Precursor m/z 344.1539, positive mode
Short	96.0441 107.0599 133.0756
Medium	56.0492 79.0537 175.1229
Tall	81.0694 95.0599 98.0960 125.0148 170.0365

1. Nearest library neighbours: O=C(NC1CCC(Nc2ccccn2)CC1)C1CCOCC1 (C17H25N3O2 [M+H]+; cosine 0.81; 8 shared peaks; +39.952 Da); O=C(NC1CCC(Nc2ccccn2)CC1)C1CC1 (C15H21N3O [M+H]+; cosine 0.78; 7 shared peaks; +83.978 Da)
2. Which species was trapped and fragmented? [M+NH4]+
3. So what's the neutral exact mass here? 326.1201
4. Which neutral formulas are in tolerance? C17H18N4OS (-0.2 ppm), C18H24Cl2O (-1.1 ppm), C15H20FN2O3P (+1.6 ppm); 25 CHNOPSFCl formulas within 5 ppm
5. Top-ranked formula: C17H18N4OS
6. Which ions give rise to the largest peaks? 175.1229 C11H15N2+; 98.0960 C6H12N+; 81.0694 C6H9+
7. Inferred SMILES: C(=O)(NCC1CCN(c2ncccc2C#N)CC1)c1cccs1
8. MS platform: Orbitrap ID-X
9. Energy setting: NCE 60%
